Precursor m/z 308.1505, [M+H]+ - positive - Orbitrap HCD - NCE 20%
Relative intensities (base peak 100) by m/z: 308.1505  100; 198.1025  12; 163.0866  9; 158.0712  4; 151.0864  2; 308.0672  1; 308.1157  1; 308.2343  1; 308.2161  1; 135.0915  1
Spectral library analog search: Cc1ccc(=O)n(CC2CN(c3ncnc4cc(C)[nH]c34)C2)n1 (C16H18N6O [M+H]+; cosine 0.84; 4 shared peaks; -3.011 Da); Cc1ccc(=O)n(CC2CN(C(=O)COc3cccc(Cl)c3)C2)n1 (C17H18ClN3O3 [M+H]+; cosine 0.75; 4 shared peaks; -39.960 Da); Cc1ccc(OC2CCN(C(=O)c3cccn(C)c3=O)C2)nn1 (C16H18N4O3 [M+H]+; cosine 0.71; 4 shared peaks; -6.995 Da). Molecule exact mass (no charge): 307.1433. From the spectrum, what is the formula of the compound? C17H17N5O. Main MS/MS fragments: 198.1025 C12H12N3+; 163.0866 C9H11N2O+; 158.0712 C9H8N3+. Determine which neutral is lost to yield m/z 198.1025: C5H6N2O. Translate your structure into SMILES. Cc1ccc(=O)n(CC2CN(c3cnc4ccccc4n3)C2)n1.
